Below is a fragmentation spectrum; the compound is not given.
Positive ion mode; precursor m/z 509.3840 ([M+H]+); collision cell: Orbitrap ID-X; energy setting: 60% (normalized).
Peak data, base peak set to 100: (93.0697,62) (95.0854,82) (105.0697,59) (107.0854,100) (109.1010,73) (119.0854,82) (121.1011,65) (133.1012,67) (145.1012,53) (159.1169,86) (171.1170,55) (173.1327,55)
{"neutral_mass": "508.3764", "precursor_ion": "C30H53O6+", "fragments": "159.1169 C12H15+, 119.0854 C9H11+, 109.1010 C8H13+, 107.0854 C8H11+, 95.0854 C7H11+", "formula": "C30H52O6", "rdbe": "5", "class": "Lipids and lipid-like molecules > Prenol lipids > Triterpenoids", "smiles": "C(CC(CO)C1CCC2(C)C3=C(CC(O)C12C)C1(C)CC(O)C(O)C(C)(C)C1CC3)C(O)C(C)(C)O", "name": "Fasciculol C", "main_family": "Strophariaceae"}
